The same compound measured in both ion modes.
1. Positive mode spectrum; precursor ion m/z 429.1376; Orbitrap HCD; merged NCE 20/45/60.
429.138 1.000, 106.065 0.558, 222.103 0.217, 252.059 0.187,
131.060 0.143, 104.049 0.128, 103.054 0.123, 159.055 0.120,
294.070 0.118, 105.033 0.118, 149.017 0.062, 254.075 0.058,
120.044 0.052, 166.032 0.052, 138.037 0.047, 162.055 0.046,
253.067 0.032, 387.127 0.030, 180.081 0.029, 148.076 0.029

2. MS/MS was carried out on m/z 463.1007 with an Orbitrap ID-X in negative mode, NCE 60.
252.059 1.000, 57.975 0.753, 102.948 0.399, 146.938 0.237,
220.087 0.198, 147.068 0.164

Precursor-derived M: 428.1303 from 429.1376 as [M+H]+, 428.1313 from 463.1007 as [M+Cl]-.
Q: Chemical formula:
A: C24H20N4O2S
Q: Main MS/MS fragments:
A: from the [M+Cl]- precursor, 220.087 C14H10N3-
Q: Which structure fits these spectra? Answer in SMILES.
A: CC(=O)Nc1ccc(C(=O)CSc2nnc(-c3ccccc3)n2-c2ccccc2)cc1
